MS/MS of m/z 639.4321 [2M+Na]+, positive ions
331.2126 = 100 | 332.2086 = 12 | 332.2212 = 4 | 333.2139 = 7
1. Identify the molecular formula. C16H28N4O2
2. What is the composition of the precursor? C32H56N8NaO4+
3. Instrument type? Bruker timsTOF Pro 2
4. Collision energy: 40 eV
5. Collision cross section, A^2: 253.7
